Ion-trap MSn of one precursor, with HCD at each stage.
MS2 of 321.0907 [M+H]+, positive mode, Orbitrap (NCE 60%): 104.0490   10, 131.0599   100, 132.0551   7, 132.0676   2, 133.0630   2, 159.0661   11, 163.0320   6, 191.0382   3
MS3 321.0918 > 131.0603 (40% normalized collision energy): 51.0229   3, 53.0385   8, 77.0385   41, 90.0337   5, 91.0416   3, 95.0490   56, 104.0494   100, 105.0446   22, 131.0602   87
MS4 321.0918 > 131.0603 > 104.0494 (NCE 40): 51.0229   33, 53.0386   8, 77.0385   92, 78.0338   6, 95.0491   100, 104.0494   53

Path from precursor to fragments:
C16H13N6S+ -(C8H6N4S)-> C8H7N2+ -(CHN)-> C7H6N+
Formula: C16H12N6S
Smiles: c1ccc2[nH]c(CSc3n[nH]c4nc5ccccc5n34)nc2c1
